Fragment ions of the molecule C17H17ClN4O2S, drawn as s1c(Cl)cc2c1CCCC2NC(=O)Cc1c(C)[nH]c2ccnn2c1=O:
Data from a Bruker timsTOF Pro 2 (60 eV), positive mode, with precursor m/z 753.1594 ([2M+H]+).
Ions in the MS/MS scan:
162.0667	445	C8H8N3O+
171.0033	573	C8H8ClS+
190.0626	999
